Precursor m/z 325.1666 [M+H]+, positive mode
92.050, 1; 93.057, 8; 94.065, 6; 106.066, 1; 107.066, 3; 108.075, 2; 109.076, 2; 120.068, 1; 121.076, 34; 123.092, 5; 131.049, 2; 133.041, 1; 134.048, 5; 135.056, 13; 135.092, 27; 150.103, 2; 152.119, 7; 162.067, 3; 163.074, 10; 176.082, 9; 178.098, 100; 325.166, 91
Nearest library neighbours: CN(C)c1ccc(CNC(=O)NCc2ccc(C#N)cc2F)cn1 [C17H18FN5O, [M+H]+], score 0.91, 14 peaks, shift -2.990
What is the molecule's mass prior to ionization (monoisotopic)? 324.1586
Formulas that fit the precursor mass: C15H29FO2S2 (+0.1 ppm), C15H21FN4O3 (-1.4 ppm), C18H20N4O2 (+2.2 ppm), C14H25FO7 (+2.8 ppm), C15H30ClO3P (-8.6 ppm); 34 CHNOPSFCl formulas within 10 ppm
Suggest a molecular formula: C18H20N4O2
What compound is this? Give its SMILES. CN(C)c1ccc(CNC(=O)NCc2cc3ccccc3o2)cn1
Putative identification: 3-[(1-benzofuran-2-yl)methyl]-1-{[6-(dimethylamino)pyridin-3-yl]methyl}urea
MS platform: Bruker timsTOF Pro 2
CE: 20/40/60 eV combined
Collision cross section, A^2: 170.9
